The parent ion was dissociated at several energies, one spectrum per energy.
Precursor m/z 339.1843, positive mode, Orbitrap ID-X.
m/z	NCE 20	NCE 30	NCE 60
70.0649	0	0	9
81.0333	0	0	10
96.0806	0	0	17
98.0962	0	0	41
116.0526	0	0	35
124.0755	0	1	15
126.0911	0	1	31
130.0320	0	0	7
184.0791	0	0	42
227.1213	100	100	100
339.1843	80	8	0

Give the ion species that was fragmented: [M+H]+
For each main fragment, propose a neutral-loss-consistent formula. 227.1213 C11H19N2OS+; 184.0791 C9H14NOS+; 126.0911 C7H12NO+; 124.0755 C7H10NO+; 116.0526 C5H10NS+; 98.0962 C6H12N+; 96.0806 C6H10N+
Proposed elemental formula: C16H26N4O2S
Substance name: 4-(1-{[3-(propan-2-yl)-1,2,4-oxadiazol-5-yl]methyl}piperidine-3-carbonyl)thiomorpholine
What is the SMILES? CC(C)c1noc(CN2CCCC(C(=O)N3CCSCC3)C2)n1
